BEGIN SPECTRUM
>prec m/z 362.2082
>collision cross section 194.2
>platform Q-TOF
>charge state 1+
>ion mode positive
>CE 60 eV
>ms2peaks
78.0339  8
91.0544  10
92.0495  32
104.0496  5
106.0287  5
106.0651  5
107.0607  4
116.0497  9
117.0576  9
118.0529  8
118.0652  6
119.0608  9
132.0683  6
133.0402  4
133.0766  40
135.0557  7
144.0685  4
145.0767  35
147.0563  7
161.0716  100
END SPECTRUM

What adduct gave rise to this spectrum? [M+H]+. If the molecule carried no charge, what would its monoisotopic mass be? 361.2002. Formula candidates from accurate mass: C11H29ClFN7O3 (+1.3 ppm), C19H27N3O4 (+2.1 ppm), C10H26F3N9S (+7.0 ppm); 36 CHNOPSFCl formulas within 10 ppm. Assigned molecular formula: C19H27N3O4. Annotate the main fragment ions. 161.0716 C9H9N2O+; 145.0767 C9H9N2+; 133.0766 C8H9N2+; 119.0608 C7H7N2+; 117.0576 C8H7N+; 116.0497 C8H6N+; 92.0495 C6H6N+; 91.0544 C7H7+. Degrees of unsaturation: 8. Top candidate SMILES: O=C(NC1CCOC2(CCOCC2)C1)c1cccnc1N1CCOCC1.
